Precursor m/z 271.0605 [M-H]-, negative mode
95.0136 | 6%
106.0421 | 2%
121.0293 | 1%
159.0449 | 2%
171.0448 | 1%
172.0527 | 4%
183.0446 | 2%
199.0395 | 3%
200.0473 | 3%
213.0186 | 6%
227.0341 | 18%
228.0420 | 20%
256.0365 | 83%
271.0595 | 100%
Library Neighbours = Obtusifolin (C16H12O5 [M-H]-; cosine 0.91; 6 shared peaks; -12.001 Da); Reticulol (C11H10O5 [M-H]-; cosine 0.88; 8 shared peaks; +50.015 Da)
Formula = C15H12O5
Neutral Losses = CH3 (a methyl radical) to 256.0365
Smiles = c1c(OC)cc2oc3cc(O)cc(C)c3c(=O)c2c1O
Name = Griseoxanthone C
Reported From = Penicillium griseofulvum, Penicillium concentricum, Penicillium canescens
Instrument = Orbitrap ID-X
Collision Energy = stepped or merged NCE 20/45/60
